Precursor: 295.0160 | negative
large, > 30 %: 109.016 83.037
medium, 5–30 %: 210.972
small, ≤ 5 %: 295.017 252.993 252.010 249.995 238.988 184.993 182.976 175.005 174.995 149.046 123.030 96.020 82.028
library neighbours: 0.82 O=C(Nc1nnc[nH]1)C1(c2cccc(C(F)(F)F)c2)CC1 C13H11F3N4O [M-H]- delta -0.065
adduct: [M-H]-
formula: C12H10Cl2N4O
smiles: N(C(=O)C1CC1c1ccc(Cl)c(Cl)c1)c1nnc[nH]1
instrument: Bruker timsTOF Pro 2
collision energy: 40 eV
ccs: 169.1
